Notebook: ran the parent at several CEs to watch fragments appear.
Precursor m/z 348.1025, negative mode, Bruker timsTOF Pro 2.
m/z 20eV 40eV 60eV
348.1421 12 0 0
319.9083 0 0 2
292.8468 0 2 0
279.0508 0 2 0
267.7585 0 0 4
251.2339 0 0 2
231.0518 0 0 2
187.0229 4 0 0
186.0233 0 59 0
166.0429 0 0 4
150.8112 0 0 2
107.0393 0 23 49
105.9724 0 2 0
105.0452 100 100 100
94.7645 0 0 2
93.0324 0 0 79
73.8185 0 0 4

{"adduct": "[M-H]-", "fragments": "186.0233 C7H8NO3S-; 107.0393 C6H5NO-; 105.0452 C6H5N2-", "formula": "C16H19N3O4S", "smiles": "COc1ccc(S(=O)(=O)N2CC(NC(=O)c3cc[nH]c3C)C2)cc1", "name": "N-[1-(4-methoxybenzenesulfonyl)azetidin-3-yl]-2-methyl-1H-pyrrole-3-carboxamide"}
